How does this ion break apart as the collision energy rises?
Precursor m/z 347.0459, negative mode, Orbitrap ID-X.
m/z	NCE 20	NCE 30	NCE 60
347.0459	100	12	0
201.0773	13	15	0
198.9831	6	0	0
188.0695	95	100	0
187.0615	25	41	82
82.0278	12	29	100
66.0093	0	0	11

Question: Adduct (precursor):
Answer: [M-H]-
Question: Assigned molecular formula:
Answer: C16H14Cl2N4O
Question: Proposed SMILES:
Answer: Clc1cccc(Cl)c1COc1cccc(CNc2ncn[nH]2)c1
Question: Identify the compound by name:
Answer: N-{3-[(2,6-dichlorobenzyl)oxy]benzyl}-4H-1,2,4-triazol-3-amine
